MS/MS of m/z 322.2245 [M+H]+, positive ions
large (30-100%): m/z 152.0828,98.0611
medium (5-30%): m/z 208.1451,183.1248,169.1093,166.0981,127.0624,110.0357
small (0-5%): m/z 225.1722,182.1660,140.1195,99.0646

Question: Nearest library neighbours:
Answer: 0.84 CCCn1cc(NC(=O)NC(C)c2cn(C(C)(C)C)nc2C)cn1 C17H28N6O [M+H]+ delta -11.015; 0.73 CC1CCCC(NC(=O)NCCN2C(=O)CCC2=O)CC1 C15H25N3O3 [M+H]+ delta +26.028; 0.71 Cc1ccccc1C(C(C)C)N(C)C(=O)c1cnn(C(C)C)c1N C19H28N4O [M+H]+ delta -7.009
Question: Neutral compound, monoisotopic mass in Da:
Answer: 321.2165
Question: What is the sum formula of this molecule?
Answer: C16H27N5O2
Question: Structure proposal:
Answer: CC(C)Cn1ncc(NC(=O)NC2CC(=O)N(C)C2)c1C(C)C
Question: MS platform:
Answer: Bruker timsTOF Pro 2
Question: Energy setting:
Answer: 40 eV
Question: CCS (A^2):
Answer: 186.8
